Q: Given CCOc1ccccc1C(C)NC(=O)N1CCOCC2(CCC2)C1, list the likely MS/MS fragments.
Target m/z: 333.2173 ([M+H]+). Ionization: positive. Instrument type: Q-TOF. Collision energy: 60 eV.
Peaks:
- weak (≤ 5 %): 70.0290 [C3H4NO+], 120.0574 [C8H8O+]
- medium (5–30 %): 81.0702 [C6H9+], 107.0494 [C7H7O+], 149.0966 [C10H13O+]
- strong (> 30 %): 77.0387 [C6H5+], 79.0545 [C6H7+], 91.0544 [C7H7+], 93.0702 [C7H9+], 103.0546 [C8H7+], 105.0701 [C8H9+], 121.0651 [C8H9O+]
CCS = 180.3
